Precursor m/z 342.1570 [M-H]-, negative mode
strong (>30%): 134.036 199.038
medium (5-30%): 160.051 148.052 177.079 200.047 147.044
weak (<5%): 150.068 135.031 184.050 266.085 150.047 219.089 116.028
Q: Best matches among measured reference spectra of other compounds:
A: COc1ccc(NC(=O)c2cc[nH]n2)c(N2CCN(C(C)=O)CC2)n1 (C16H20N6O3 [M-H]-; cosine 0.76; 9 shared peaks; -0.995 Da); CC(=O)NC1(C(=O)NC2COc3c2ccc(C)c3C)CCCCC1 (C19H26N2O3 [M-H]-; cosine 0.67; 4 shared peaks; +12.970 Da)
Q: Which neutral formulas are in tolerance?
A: C17H21N5O3 (-0.5 ppm), C12H24F3N5OS (-3.2 ppm), C10H26FN7OS2 (+5.4 ppm), C10H26N5O6P (+6.4 ppm), C18H19F2N5 (+10.0 ppm); 41 CHNOPSFCl formulas within 10 ppm
Q: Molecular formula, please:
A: C17H21N5O3
Q: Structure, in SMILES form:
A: COc1ccc(NC(=O)c2ccc[nH]2)c(N2CCN(C(C)=O)CC2)n1
Q: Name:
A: N-[2-(4-acetylpiperazin-1-yl)-6-methoxypyridin-3-yl]-1H-pyrrole-2-carboxamide
Q: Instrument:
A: Bruker timsTOF Pro 2
Q: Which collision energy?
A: 60 eV
Q: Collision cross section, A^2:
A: 193.7
